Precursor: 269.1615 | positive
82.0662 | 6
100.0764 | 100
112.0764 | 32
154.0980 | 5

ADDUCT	[M+H]+
NEUTRAL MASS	268.1535
FORMULA	C12H20N4O3
FRAGMENTS	154.0980 C7H12N3O+, 112.0764 C6H10NO+, 100.0764 C5H10NO+, 82.0662 C5H8N+
SMILES	CCCc1nc(CN2CCOC(C)C2C(N)=O)no1
INSTRUMENT	Bruker timsTOF Pro 2
COLLISION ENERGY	40 eV
CCS	162.2
